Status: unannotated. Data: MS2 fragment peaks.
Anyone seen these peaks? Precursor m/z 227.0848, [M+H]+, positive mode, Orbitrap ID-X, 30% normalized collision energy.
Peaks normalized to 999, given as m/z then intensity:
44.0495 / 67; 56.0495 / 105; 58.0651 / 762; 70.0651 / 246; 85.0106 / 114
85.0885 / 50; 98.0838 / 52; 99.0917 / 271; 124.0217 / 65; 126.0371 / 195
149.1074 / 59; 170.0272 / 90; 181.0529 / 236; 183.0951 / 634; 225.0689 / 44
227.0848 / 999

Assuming [M+H]+, subtracting the adduct gives 227.0848 - 1.0073 = 226.0775 Da for the neutral.
Within 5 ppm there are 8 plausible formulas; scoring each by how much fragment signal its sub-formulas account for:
C10H14N2O2S -0.3 ppm, 92%
C9H16ClFO3 +1.4 ppm, 23%
C8H8F2N6 -1.4 ppm, 42%
C5H15ClN6S +3.5 ppm, 57%
C7H12F2N2O4 +4.5 ppm, 52%
Result: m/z 183.0951 explained (C9H15N2S+, C10H14N2O2S); not explained (C5H15ClN6S).
Fragment-based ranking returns C10H14N2O2S; error = -0.3 ppm, RDBE = 5.
Fragment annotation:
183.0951 C9H15N2S+, loss of carbon dioxide (CO2)
170.0272 C7H8NO2S+, loss of C3H7N
126.0371 C6H8NS+, loss of C4H7NO2
99.0917 C5H11N2+, loss of C5H4O2S
85.0106 C4H5S+, loss of C6H10N2O2
70.0651 C4H8N+, loss of C6H7NO2S
58.0651 C3H8N+, loss of C7H7NO2S
56.0495 C3H6N+, loss of C7H9NO2S
44.0495 C2H6N+, loss of C8H9NO2S
Assigned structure c1(C(=O)O)ccc(N2CCN(C)CC2)s1; molecular formula C10H14N2O2S.
